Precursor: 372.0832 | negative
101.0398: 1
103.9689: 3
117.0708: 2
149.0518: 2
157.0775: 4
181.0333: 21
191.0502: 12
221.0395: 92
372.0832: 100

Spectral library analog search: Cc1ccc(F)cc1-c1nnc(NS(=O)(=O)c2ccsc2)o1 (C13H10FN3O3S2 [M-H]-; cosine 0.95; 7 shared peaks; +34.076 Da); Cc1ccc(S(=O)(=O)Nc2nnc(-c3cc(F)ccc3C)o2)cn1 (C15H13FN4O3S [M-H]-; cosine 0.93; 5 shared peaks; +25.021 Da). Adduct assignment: [M-H]-. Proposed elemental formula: C18H16FN3O3S. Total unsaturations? 12. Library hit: N-[5-(5-fluoro-2-methylphenyl)-1,3,4-oxadiazol-2-yl]-2,3-dihydro-1H-indene-5-sulfonamide. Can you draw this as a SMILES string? Cc1ccc(F)cc1-c1nnc(NS(=O)(=O)c2ccc3c(c2)CCC3)o1. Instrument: Bruker timsTOF Pro 2. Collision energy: stepped 20/40/60 eV. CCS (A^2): 188.6.
